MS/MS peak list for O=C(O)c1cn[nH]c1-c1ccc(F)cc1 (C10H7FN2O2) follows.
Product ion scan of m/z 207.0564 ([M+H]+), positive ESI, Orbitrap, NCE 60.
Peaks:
# over 30%
134.040 / 162.035
# 5 to 30%
107.029 / 123.035 / 113.040 / 133.045 / 109.045 [C7H6F+] / 122.040 / 189.046 [C10H6FN2O+] / 146.040 [C9H5FN+] / 148.019
# up to 5%
95.029 [C6H4F+] / 75.023 [C6H3+] / 40.018 / 96.037 [C6H5F+] / 83.029
